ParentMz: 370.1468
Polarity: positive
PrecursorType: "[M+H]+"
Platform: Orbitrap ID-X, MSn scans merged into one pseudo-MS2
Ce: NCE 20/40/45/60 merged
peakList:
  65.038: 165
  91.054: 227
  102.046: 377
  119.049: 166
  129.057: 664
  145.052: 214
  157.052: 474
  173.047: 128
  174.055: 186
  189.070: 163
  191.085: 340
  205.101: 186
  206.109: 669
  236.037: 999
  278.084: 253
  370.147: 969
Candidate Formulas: C13H27N3O5S2 (+0.8 ppm), C21H23NO3S (-0.9 ppm), C15H26Cl2FN3O2 (+2.5 ppm), C12H23F4NO7 (-4.2 ppm); 39 CHNOPSFCl formulas within 5 ppm
Formula: C21H23NO3S
Precursor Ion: C21H24NO3S+
Class: Stilbenes
Name: Imrecoxib
Smiles: CCCN1CC(c2ccc(S(C)(=O)=O)cc2)=C(c2ccc(C)cc2)C1=O
